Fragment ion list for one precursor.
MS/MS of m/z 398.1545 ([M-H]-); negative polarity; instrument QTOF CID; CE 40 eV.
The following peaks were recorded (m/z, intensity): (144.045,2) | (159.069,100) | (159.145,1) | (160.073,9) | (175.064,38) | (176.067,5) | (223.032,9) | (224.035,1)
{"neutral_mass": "399.1617", "precursor_ion": "C21H24N3O3S-", "fragments": "223.032 C13H7N2S-, 159.069 C10H9NO-", "formula": "C21H25N3O3S", "rdbe": "11", "groups": "lactam, aniline nitrogen, sulfonamide, benzene ring", "smiles": "O=S(=O)(c1ccc2c(c1)C(C)(C)C(=O)N2)N1CC(C)CN(C)c2ccccc21"}
